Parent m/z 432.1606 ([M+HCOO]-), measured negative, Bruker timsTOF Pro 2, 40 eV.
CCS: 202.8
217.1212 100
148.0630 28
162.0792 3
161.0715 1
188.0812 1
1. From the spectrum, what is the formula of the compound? C18H19F2N7O
2. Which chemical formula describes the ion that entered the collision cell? C19H20F2N7O3-
3. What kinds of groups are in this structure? urea, benzene ring, piperazine, pyrazole, pyrimidine, aryl fluoride
4. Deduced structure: c12cnn(C)c1ncnc2N1CCN(C(=O)NCc2ccc(F)cc2F)CC1
5. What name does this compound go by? N-[(2,4-difluorophenyl)methyl]-4-{1-methyl-1H-pyrazolo[3,4-d]pyrimidin-4-yl}piperazine-1-carboxamide
